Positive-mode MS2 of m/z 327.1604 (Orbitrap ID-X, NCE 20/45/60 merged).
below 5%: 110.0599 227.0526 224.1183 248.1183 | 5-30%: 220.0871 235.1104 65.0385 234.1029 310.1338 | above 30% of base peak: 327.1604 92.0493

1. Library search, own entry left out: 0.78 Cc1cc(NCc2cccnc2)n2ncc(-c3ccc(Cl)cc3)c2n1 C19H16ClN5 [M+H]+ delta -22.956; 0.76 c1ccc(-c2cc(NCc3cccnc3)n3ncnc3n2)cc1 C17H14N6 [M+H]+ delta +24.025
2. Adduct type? [M+H]+
3. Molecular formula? C21H18N4
4. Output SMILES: c1cccc(-c2nc(NCc3cccnc3)nc3ccc(C)cc23)c1
